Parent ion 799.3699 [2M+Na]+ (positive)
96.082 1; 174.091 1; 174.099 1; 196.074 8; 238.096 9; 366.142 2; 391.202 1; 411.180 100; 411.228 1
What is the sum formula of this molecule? C23H24N4O2. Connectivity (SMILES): Cc1ccc(-n2nc(C(=O)NC(C)c3ccc4c(c3)CCC(=O)N4)cc2C)cc1. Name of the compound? 5-methyl-1-(4-methylphenyl)-N-[1-(2-oxo-1,2,3,4-tetrahydroquinolin-6-yl)ethyl]-1H-pyrazole-3-carboxamide. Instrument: Bruker timsTOF Pro 2. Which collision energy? 60 eV. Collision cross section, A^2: 287.8.
